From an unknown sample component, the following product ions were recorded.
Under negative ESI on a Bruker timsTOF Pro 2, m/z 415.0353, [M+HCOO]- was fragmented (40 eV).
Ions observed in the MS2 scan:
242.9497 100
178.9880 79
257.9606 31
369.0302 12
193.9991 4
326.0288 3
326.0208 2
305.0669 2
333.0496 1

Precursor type [M+HCOO]-; M(neutral) = 415.0353 - 44.9982 = 370.0371 Da.
formula_candidates=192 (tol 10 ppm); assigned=C13H14ClF3N2O3S; error=+1.4 ppm; rdbe=6
Fragment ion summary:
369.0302 C13H13ClF3N2O3S-, loss of formic acid from the adduct (CH2O2)
257.9606 C7H4ClF3NO2S-, loss of C7H11NO3
242.9497 C7H3ClF3O2S-, loss of C7H12N2O3
178.9880 C7H3ClF3-, loss of C7H12N2O5S
Taken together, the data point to NC(=O)C1CCN(S(=O)(=O)c2ccc(Cl)c(C(F)(F)F)c2)CC1 (C13H14ClF3N2O3S).
